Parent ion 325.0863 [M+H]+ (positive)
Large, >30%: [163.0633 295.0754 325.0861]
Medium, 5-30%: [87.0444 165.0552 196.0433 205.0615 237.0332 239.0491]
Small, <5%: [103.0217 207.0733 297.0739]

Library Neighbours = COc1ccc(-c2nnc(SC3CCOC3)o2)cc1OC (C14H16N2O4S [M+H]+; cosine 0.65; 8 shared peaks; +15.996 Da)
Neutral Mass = 324.0780
Formula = C14H16N2O5S
Fragments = 295.0754 C13H15N2O4S+, 239.0491 C10H11N2O3S+, 237.0332 C10H9N2O3S+, 205.0615 C10H9N2O3+, 87.0444 C4H7O2+
Smiles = COc1ccc(-c2nnc(SCC3COCO3)o2)cc1OC
Instrument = Bruker timsTOF Pro 2
Collision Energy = 20 eV
Ccs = 176.4
